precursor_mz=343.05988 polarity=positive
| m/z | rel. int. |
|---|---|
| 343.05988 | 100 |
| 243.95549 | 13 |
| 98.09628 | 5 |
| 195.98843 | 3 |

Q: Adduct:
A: [M+H]+
Q: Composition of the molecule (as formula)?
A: C14H18N2O2S3
Q: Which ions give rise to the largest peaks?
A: 243.95549 C8H6NO2S3+, 98.09628 C6H12N+
Q: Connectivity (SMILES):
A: Cc1nc(-c2ccc(S(=O)(=O)N3CCC(C)CC3)s2)cs1
Q: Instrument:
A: Orbitrap ID-X
Q: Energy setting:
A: 20% (normalized)
